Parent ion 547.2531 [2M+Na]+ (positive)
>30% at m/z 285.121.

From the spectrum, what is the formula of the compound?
C14H18N2O3
Deduce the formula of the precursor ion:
C28H36N4NaO6+
Main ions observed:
285.121 C14H18N2NaO3+
Instrument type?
Bruker timsTOF Pro 2
CE:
20/40/60 eV combined
CCS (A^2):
218.0
